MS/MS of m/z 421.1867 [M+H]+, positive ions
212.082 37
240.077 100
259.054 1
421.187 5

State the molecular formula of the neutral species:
C23H24N4O4
Connectivity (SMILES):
COc1ccc(CCNC(=O)Cn2c(-c3nnc(C)o3)cc3ccccc32)cc1OC
MS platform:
Orbitrap ID-X
Collision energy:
NCE 20%
